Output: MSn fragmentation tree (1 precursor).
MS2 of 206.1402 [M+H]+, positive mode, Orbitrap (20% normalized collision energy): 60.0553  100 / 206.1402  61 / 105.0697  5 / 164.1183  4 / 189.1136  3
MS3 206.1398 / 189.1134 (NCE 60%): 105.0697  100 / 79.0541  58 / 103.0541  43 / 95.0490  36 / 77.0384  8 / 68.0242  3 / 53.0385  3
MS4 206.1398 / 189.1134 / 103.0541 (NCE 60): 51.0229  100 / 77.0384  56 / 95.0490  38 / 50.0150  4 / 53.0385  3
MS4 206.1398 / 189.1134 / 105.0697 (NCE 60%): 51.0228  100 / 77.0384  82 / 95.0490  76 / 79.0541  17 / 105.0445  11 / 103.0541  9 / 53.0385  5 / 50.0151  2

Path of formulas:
C10H16N5+, minus H3N gives C10H13N4+, minus C2H6N4 gives C8H7+
C10H16N5+, minus H3N gives C10H13N4+, minus C2H4N4 gives C8H9+
formula	C10H15N5
class	Guanidines
name	Phenformin
smiles	NC(N)=NC(N)=NCCc1ccccc1
